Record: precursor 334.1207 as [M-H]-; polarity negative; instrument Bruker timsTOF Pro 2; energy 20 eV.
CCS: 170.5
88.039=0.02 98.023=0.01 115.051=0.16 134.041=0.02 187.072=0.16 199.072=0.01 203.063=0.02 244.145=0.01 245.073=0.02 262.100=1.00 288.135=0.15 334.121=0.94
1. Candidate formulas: C16H18FN3O4 (-0.5 ppm), C12H22F4NO3P (+1.9 ppm), C9H15F2N9O3 (+4.1 ppm); 59 CHNOPSFCl formulas within 10 ppm
2. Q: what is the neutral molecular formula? C16H18FN3O4
3. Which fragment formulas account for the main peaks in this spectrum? 262.100 C13H13FN3O2-; 187.072 C7H11N2O4-; 115.051 C4H7N2O2-
4. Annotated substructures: carboxylic acid; amide; benzene ring; indole; aryl fluoride
5. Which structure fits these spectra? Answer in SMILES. CC(=O)NC(Cc1c[nH]c2cc(F)ccc12)C(=O)NCCC(=O)O
6. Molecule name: 3-[2-acetamido-3-(6-fluoro-1H-indol-3-yl)propanamido]propanoic acid
